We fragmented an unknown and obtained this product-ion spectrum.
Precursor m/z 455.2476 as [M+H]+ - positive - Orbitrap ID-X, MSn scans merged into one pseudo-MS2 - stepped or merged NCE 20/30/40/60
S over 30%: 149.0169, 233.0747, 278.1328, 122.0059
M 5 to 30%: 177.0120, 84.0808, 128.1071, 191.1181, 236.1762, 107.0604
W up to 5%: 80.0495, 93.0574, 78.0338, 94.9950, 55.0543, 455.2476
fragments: 278.1328 C14H20N3OS+; 233.0747 C12H13N2OS+; 149.0169 C7H5N2S+
formula: C25H34N4O2S
rdbe: 11
smiles: CN(C)CCCCC(=O)Nc1ccc(NC(=S)NC(=O)c2ccc(C(C)(C)C)cc2)cc1
name: Tenovin-6
